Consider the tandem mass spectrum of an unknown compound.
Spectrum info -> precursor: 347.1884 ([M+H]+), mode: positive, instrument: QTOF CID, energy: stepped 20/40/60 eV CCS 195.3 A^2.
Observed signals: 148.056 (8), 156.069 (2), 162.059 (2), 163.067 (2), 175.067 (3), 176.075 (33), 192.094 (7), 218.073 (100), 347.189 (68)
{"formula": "C18H23FN4O2", "smiles": "COC1CCCCC1NC(=O)NCc1ccc(-n2ccnc2)c(F)c1"}
